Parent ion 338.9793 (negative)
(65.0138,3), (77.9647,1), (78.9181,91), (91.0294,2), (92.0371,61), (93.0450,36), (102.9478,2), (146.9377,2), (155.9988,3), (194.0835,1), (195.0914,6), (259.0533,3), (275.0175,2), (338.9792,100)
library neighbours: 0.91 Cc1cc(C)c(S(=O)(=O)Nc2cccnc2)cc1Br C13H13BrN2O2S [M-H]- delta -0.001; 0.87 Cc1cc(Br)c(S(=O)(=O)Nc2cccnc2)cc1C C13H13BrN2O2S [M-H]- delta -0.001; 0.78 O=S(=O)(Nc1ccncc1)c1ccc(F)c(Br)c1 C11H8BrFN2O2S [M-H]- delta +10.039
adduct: [M-H]-
formula: C13H13BrN2O2S
fragments: 259.0533 C13H11N2O2S-; 93.0450 C5H5N2-; 92.0371 C5H4N2-; 78.9181 Br-
name: 2-bromo-4,5-dimethyl-N-(4-pyridinyl)benzenesulfonamide
smiles: Cc1cc(Br)c(S(=O)(=O)Nc2ccncc2)cc1C
instrument: Orbitrap ID-X
collision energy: stepped or merged NCE 20/45/60
